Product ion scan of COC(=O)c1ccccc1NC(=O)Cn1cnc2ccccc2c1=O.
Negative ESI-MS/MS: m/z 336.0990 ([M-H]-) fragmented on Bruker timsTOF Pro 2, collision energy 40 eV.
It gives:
145.0407=1.00 (C8H5N2O-)
146.0490=0.10 (C8H6N2O-)
159.0562=0.69 (C9H7N2O-)
205.0782=0.02
304.0732=0.08 (C17H10N3O3-)
CCS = 178.1
